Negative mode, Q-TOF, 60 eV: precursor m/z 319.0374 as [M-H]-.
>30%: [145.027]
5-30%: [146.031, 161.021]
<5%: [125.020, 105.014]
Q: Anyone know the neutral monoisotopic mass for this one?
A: 320.0442
Q: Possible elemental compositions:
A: C12H11F3N2O3S (+1.3 ppm), C7H12ClF3N6OS (+4.0 ppm), C13H12F3O4P (+6.7 ppm); 96 CHNOPSFCl formulas within 10 ppm
Q: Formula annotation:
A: C12H11F3N2O3S
Q: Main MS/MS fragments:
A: 145.027 C7H4F3-
Q: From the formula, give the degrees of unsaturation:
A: 7
Q: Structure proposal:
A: Cc1noc(C)c1NS(=O)(=O)c1cccc(C(F)(F)F)c1
